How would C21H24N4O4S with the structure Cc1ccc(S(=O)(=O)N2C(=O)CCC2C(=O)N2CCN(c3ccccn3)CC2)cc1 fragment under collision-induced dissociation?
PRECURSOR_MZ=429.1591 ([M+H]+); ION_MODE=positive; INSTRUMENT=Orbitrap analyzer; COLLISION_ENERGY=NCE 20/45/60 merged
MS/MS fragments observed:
large [over 30%]: 91.054 [C7H7+]; 109.065 [C7H9O+]; 119.060 [C7H7N2+]; 155.016 [C7H7O2S+]; 429.159 [C21H25N4O4S+] | medium [5 to 30%]: 65.038; 95.060 [C5H7N2+]; 107.060 [C6H7N2+]; 120.068 [C7H8N2+]; 121.076 [C7H9N2+]; 211.009 | small [up to 5%]: 163.110 [C9H13N3+]; 164.118 [C9H14N3+]; 179.082 [C9H11N2O2+]; 190.097 [C10H12N3O+]; 193.015; 238.053 [C11H12NO3S+]; 273.135 [C14H17N4O2+]
